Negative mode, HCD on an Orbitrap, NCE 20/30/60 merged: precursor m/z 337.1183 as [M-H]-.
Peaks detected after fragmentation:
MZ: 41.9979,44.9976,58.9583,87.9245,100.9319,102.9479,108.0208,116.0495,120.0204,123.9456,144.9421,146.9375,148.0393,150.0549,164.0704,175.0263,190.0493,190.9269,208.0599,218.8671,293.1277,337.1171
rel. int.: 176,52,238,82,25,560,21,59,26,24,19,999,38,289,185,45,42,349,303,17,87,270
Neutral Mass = 338.1267
Candidate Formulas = C15H22F3O3P (-0.9 ppm), C19H18N2O4 (-3.2 ppm), C12H23F4O4P (-4.2 ppm); 34 CHNOPSFCl formulas within 5 ppm
Formula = C19H18N2O4
Precursor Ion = C19H17N2O4-
Fragments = 208.0599 C10H10NO4-, 164.0704 C9H10NO2-, 150.0549 C8H8NO2-
Diagnostic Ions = 41.9979 = cyanate
Class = Benzenoids > Benzene and substituted derivatives > Benzoic acids and derivatives
Name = 3-(1H-indol-3-yl)-2-[(4-methoxybenzoyl)amino]propanoic acid
Smiles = COc1ccc(C(=O)NC(Cc2c[nH]c3ccccc23)C(=O)O)cc1
